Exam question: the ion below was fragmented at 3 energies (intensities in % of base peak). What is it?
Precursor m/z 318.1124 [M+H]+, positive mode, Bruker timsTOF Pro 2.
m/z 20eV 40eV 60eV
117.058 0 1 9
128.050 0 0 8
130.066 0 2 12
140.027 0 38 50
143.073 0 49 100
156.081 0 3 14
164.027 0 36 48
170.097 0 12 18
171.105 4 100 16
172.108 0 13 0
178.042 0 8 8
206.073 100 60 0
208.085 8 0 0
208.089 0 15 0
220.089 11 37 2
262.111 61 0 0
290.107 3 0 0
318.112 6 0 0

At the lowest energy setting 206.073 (C12H13ClN+) is the base peak; at the highest, 143.073 (C10H9N+) is.
fragments: 220.089 C13H15ClN+; 208.089 C12H15ClN+; 206.073 C12H13ClN+; 171.105 C12H13N+; 170.097 C12H12N+; 164.027 C9H7ClN+; 156.081 C11H10N+; 143.073 C10H9N+
formula: C15H16ClN5O
smiles: O=C(Cn1cnnn1)N1CC2(CCCC2)c2cccc(Cl)c21
